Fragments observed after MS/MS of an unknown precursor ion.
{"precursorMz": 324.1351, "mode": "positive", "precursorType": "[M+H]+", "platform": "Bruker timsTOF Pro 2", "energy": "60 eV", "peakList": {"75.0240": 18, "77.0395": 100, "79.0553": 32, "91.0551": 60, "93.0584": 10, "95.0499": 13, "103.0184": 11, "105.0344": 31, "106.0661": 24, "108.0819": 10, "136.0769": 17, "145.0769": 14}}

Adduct [M+H]+ -> M = 324.1351 - 1.0073 = 323.1278 Da
Exam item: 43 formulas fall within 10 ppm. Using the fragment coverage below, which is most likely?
C11H17N9OS +0.5 ppm, 100%
C15H18FN3O4 -1.0 ppm, 100%
C18H17N3O3 +2.6 ppm, 100%
Candidate C18H17N3O3 preferred (+2.6 ppm, RDBE 12); candidates such as C11H17N9OS achieve the same coverage only with more heteroatom kinds.
Assign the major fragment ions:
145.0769 C9H9N2+, loss of C9H9NO3
136.0769 C8H10NO+, loss of C10H8N2O2
106.0661 C7H8N+, loss of C11H10N2O3
105.0344 C7H5O+, loss of C11H13N3O2; benzoyl
95.0499 C6H7O+, loss of C12H11N3O2
91.0551 C7H7+, loss of C11H11N3O3
79.0553 C6H7+, loss of C12H11N3O3
77.0395 C6H5+, loss of C12H13N3O3; phenyl
75.0240 C6H3+, loss of C12H15N3O3
Observed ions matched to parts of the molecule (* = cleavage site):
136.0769 *c1cccc(C(=O)NC)c1
95.0499 *Oc1cccc(*)c1
91.0551 *c1cccc(C)c1
Spectrum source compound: CNC(=O)c1cccc(OCc2nc(-c3cccc(C)c3)no2)c1, C18H17N3O3.
